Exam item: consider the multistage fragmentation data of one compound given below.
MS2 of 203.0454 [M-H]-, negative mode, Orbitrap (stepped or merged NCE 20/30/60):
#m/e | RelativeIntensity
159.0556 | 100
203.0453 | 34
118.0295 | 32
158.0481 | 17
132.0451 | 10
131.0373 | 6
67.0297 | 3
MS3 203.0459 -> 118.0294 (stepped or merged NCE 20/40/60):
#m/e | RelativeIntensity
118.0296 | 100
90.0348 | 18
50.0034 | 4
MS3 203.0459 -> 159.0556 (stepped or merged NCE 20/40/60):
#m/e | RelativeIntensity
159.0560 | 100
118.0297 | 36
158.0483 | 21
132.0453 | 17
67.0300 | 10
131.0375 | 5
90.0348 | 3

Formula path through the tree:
C10H7N2O3- -(CO2)-> C9H7N2O-
FORMULA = C10H8N2O3
SMILES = O=C(O)c1cc(-n2ccnc2)ccc1O
